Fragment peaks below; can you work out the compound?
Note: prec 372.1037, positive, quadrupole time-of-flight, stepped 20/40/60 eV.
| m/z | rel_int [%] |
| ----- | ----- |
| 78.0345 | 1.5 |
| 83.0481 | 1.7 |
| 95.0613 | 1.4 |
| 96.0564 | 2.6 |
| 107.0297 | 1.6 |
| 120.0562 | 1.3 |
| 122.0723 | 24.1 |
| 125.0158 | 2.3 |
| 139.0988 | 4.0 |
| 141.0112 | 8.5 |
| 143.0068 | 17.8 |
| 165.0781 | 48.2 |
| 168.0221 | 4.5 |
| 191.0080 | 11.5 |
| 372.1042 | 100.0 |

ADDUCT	[M+H]+
FORMULA	C15H16ClF2N5O2
SMILES	O=C(NCc1cc(Cl)ccc1OC(F)F)NC1CCc2ncnn2C1
NAME	1-{[5-chloro-2-(difluoromethoxy)phenyl]methyl}-3-{5H,6H,7H,8H-[1,2,4]triazolo[1,5-a]pyridin-6-yl}urea
